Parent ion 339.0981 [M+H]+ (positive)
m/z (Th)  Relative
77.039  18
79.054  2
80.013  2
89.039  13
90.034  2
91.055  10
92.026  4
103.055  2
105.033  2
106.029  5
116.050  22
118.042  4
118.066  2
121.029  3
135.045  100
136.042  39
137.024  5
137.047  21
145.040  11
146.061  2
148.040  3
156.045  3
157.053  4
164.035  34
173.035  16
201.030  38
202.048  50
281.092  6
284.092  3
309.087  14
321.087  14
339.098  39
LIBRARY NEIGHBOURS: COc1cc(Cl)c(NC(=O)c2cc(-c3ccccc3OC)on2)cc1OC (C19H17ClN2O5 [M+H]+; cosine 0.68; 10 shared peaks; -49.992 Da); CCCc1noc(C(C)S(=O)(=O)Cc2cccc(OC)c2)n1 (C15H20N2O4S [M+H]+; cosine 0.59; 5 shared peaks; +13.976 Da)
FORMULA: C18H14N2O5
NEUTRAL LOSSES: CH2O (formaldehyde) to 309.087
DIAGNOSTIC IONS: 77.039 = phenyl
SMILES: COc1ccccc1-c1cc(C(=O)Nc2ccc3c(c2)OCO3)no1
NAME: N-(1,3-dioxaindan-5-yl)-5-(2-methoxyphenyl)-1,2-oxazole-3-carboxamide
INSTRUMENT: Bruker timsTOF Pro 2
COLLISION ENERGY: stepped 20/40/60 eV
CCS: 172.7
